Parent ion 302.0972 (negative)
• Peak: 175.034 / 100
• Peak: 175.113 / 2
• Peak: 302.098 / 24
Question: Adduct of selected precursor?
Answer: [M-H]-
Question: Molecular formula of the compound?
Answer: C15H17N3O2S
Question: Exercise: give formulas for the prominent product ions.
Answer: 175.034 C9H7N2S-
Question: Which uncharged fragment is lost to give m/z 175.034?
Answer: C6H9NO2
Question: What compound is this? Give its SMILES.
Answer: O=C(Nc1cc(-c2ccccc2)ns1)NC1CCCOC1
Question: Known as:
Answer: 1-(oxan-3-yl)-3-(3-phenyl-1,2-thiazol-5-yl)urea
Question: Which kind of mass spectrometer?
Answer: Bruker timsTOF Pro 2
Question: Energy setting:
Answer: 20 eV
Question: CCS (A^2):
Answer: 178.4
